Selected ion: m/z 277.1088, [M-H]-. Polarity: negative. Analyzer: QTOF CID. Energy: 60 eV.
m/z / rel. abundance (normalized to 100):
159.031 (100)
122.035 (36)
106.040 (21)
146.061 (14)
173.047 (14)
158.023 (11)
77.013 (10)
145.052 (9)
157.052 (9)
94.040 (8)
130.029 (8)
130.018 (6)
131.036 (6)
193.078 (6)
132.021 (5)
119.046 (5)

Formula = C16H14N4O
Groups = amide, benzene ring, pyridine
Smiles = C=Cc1ccc(C(=O)Nc2ccc3nc(C)nn3c2)cc1
